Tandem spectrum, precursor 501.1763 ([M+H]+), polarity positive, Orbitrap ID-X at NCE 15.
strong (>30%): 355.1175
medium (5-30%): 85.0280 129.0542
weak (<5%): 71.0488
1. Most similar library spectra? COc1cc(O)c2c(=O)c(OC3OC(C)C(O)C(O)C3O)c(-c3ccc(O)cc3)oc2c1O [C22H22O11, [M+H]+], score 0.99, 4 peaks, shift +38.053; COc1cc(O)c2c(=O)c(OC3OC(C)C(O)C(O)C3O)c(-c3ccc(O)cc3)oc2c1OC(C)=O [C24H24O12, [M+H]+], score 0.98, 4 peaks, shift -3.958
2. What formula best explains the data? C26H28O10
3. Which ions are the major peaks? 355.1175 C20H19O6+, 129.0542 C6H9O3+, 85.0280 C4H5O2+, 71.0488 C4H7O+
4. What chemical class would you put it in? Phenylpropanoids and polyketides > Flavonoids
5. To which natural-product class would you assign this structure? Shikimates and Phenylpropanoids / Flavonoids / Flavonols
6. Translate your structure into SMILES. CC(C)=CCc1c(O)cc(O)c2c(=O)c(OC3OC(C)C(O)C(O)C3O)c(-c3ccc(O)cc3)oc12
7. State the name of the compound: Baohuoside II
8. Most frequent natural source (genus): Epimedium
